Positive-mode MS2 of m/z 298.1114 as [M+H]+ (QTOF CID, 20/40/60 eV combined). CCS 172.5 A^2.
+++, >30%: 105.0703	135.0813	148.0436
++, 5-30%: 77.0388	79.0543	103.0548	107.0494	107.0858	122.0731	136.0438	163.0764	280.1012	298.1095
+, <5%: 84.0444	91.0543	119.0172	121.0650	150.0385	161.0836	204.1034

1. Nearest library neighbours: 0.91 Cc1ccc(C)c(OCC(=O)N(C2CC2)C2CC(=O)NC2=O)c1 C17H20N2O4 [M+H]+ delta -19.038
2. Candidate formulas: C12H13F2N5O2 (+1.3 ppm), C14H19NO4S (+2.2 ppm), C15H20FNS2 (+6.7 ppm), C13H22Cl2FNO (-7.2 ppm), C14H20ClN3S (-8.5 ppm); 30 CHNOPSFCl formulas within 10 ppm
3. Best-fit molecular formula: C14H19NO4S
4. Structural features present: amide; sulfone; benzene ring
5. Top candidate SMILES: c1(OCC(=O)NC2CCS(=O)(=O)C2)ccc(C)cc1C
